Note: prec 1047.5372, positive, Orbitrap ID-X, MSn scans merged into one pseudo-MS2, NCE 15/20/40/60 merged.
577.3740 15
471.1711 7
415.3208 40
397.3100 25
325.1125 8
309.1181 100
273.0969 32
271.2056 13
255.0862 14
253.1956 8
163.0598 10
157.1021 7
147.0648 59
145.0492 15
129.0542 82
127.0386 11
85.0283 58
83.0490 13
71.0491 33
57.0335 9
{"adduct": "[M+H]+", "neutral_mass": "1046.5298", "formula": "C51H82O22", "np_class": "Terpenoids; Steroids", "smiles": "CC1CCC2(OC1)OC1CC3C4CC=C5CC(OC6OC(CO)C(OC7OC(CO)C(O)C(OC8OC(CO)C(O)C(O)C8O)C7O)C(O)C6OC6OC(C)C(O)C(O)C6O)CCC5(C)C4CCC3(C)C1C2C", "name": "Zingiberen newsaponin"}
